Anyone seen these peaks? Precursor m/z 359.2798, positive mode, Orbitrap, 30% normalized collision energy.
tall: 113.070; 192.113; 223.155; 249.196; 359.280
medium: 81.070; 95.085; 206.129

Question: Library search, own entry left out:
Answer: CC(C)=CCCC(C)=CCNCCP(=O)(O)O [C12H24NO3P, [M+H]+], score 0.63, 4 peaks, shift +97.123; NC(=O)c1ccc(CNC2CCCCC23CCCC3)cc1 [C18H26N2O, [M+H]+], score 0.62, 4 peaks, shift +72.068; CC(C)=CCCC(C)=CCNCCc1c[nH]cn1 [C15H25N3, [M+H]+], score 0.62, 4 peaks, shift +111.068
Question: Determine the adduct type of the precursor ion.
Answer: [M+H]+
Question: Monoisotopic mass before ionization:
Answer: 358.2733
Question: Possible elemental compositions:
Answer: C21H42S2 (-0.8 ppm), C11H32F2N10O (-0.9 ppm), C16H34F4N4 (+1.6 ppm), C20H38O5 (+1.7 ppm), C21H34N4O (-2.1 ppm); 6 CHNOPSFCl formulas within 5 ppm
Question: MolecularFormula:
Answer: C21H34N4O
Question: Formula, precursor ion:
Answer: C21H35N4O+
Question: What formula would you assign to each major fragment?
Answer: 249.196 C15H25N2O+; 223.155 C11H19N4O+; 206.129 C11H16N3O+; 192.113 C10H14N3O+; 113.070 C5H9N2O+; 95.085 C7H11+; 81.070 C6H9+
Question: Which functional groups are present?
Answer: lactam, secondary amine, pyrazole
Question: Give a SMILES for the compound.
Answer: Cc1nn(C)c(C)c1C1C(NC2CCC3(CCCC3)CC2)CC(=O)N1C
